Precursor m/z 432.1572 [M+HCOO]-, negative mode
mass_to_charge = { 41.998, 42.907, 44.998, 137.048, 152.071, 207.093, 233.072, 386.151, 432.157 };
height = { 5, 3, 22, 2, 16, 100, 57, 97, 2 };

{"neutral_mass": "387.1594", "formula": "C20H22FN3O4", "precursor_ion": "C21H23FN3O6-", "fragments": "386.151 C20H21FN3O4-, 152.071 C8H10NO2-, 41.998 CNO-", "neutral_losses": "CH2O2 (formic acid from the adduct) to 386.151", "groups": "lactam, methoxy, urea, benzene ring, aryl fluoride", "smiles": "COc1cccc(NC(=O)NCC2CC(=O)N(c3ccc(F)cc3)C2)c1OC", "instrument": "Orbitrap ID-X", "collision_energy": "NCE 15%"}
